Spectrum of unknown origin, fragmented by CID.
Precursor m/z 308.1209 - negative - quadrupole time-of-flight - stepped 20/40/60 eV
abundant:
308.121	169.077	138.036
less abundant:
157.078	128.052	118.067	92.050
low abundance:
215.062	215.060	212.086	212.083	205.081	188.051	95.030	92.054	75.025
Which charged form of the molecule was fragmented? [M-H]-
Which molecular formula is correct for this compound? C18H16FN3O
Which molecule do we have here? 3-fluoro-N-[2-(1-phenyl-1H-pyrazol-4-yl)ethyl]benzamide
Structure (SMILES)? O=C(NCCc1cnn(-c2ccccc2)c1)c1cccc(F)c1
